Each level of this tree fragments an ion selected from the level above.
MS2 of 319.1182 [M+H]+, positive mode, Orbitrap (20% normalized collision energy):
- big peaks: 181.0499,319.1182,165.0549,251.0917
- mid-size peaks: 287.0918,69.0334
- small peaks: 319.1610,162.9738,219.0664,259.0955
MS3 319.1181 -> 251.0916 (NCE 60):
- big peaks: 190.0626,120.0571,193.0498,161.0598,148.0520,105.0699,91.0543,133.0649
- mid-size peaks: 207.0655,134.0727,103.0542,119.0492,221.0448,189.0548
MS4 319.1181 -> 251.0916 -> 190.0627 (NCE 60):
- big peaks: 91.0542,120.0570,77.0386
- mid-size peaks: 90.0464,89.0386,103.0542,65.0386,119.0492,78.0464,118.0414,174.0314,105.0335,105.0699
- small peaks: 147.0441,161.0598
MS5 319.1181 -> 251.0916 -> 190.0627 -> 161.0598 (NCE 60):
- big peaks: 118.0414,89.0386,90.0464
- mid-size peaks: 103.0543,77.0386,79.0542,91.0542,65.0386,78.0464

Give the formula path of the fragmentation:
C17H19O6+ -(C4H4O)-> C13H15O5+ -(C2H5O2)-> C11H10O3+ -(CHO)-> C10H9O2+
Which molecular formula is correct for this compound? C17H18O6
Molecule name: Dechlorogriseofulvin
Proposed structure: C1(OC)=CC(=O)CC(C)C12Oc1cc(OC)cc(OC)c1C2=O
Which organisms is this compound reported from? Penicillium griseofulvum, Penicillium spinulosum, Penicillium sclerotigenum, Penicillium janczewskii and 3 more
